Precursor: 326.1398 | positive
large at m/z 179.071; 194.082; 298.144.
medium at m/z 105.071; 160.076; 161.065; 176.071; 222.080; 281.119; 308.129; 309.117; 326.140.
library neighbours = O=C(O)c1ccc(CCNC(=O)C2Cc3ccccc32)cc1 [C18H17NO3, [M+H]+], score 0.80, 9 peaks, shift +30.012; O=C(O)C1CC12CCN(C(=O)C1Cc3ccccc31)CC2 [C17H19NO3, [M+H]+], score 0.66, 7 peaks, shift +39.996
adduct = [M+H]+
formula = C19H19NO4
fragments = 308.129 C19H18NO3+; 298.144 C18H20NO3+; 194.082 C10H12NO3+; 179.071 C10H11O3+; 160.076 C10H10NO+
neutral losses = H2O (water) to 308.129, CO (carbon monoxide) to 298.144
groups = carboxylic acid, amide, methoxy, benzene ring
smiles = COc1cc(C(=O)O)ccc1CCNC(=O)C1Cc2ccccc21
instrument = Bruker timsTOF Pro 2
collision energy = 20 eV
ccs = 179.1
